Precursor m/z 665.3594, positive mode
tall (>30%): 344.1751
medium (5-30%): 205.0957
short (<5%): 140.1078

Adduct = [2M+Na]+
Formula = C17H24FN3O2
Smiles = CN(Cc1ccc(F)cc1)C(=O)NCCN1CCCCCC1=O
Instrument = Bruker timsTOF Pro 2
Collision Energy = 60 eV
Ccs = 254.2
